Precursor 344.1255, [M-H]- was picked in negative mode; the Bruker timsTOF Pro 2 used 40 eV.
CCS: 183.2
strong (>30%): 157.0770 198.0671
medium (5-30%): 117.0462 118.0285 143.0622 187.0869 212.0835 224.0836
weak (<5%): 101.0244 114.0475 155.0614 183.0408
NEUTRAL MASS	345.1325
FORMULA	C17H19N3O5
GROUPS	carboxylic acid; amide; methoxy; benzene ring; morpholine; pyrazole
SMILES	COc1ccccc1-c1nn(C)cc1C(=O)N1CCOC(C(=O)O)C1
NAME	4-[3-(2-methoxyphenyl)-1-methyl-1H-pyrazole-4-carbonyl]morpholine-2-carboxylic acid
